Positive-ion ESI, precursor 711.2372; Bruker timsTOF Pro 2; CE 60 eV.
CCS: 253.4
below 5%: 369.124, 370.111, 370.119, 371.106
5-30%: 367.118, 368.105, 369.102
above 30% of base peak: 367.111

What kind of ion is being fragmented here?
[2M+Na]+
Formula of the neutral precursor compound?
C15H24N2O3S2
